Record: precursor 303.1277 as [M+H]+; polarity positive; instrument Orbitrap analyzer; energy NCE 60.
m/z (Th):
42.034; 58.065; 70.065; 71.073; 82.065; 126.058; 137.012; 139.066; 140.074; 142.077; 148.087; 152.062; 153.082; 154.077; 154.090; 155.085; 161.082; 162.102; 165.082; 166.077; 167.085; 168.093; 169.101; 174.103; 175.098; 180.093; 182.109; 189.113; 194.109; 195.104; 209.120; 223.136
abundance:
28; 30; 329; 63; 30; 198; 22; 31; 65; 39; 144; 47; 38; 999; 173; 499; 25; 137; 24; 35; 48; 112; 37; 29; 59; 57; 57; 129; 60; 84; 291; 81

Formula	C12H19FN4O2S
Smiles	CCc1ncnc(N2CCC(N(C)S(C)(=O)=O)C2)c1F
